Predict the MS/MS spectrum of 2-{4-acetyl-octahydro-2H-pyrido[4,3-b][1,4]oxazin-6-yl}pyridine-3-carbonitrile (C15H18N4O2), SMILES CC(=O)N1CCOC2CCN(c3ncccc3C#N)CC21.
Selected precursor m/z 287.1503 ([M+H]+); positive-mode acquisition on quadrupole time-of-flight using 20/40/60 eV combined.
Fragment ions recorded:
86.0607/2% C4H8NO+ | 100.0764/5% C5H10NO+ | 103.0299/6% C6H3N2+ | 105.0452/3% C6H5N2+ | 112.0764/2% C6H10NO+ | 114.0919/2% C6H12NO+ | 126.0925/6% C7H12NO+ | 132.0568/9% C7H6N3+ | 144.0574/2% C8H6N3+ | 156.0595/2% | 158.0727/2% C9H8N3+ | 172.0882/5% C10H10N3+ | 183.0800/3% | 184.0879/20% C11H10N3+ | 202.0984/11% C11H12N3O+ | 245.1405/41% C13H17N4O+ | 287.1514/100% C15H19N4O2+
CCS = 160.5
